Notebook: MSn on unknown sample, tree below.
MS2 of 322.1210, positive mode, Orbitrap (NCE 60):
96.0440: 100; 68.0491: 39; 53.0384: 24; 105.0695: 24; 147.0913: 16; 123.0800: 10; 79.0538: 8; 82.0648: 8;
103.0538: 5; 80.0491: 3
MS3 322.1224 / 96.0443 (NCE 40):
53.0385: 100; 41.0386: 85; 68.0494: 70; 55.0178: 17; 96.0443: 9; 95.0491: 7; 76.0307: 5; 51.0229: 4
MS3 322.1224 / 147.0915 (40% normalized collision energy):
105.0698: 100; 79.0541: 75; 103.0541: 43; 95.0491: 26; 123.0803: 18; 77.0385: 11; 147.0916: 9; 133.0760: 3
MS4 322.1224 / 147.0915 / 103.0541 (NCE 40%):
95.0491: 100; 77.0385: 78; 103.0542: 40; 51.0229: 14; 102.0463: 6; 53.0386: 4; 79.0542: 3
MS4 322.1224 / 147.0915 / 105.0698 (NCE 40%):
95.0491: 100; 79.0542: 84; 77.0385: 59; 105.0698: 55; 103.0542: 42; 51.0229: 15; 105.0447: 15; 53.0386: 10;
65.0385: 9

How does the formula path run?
C15H20N3O3S+, minus C6H9NO3S gives C9H11N2+, minus CH4N2 gives C8H7+
C15H20N3O3S+, minus C6H9NO3S gives C9H11N2+, minus CH2N2 gives C8H9+
How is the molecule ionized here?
[M+H]+
Q: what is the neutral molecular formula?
C15H19N3O3S
SMILES:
c1c(C)cc(C)cc1-c1noc(CC2CNCCS2(=O)=O)n1
